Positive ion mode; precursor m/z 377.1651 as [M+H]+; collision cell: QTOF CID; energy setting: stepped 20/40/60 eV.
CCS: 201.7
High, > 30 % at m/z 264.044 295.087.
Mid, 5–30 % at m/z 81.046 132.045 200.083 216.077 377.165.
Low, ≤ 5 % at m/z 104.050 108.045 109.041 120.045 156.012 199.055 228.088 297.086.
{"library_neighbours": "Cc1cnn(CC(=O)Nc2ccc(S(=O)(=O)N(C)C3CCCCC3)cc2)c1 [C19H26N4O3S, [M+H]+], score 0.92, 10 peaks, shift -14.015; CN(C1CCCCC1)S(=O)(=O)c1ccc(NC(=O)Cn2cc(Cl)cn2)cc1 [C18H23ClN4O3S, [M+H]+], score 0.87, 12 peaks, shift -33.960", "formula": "C18H24N4O3S", "precursor_ion": "C18H25N4O3S+", "fragments": "295.087 C12H15N4O3S+, 264.044 C11H10N3O3S+, 81.046 C4H5N2+", "smiles": "CN(C1CCCCC1)S(=O)(=O)c1ccc(NC(=O)Cn2cccn2)cc1"}
